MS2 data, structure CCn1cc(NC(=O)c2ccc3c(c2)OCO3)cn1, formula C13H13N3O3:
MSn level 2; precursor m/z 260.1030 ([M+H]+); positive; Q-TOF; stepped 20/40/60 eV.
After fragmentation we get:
260.104[64][C13H14N3O3+] 149.024[100][C8H5O3+] 138.066[3][C6H8N3O+] 123.043[3][C7H7O2+] 121.029[38][C7H5O2+] 110.072[5][C5H8N3+] 65.039[7][C5H5+]
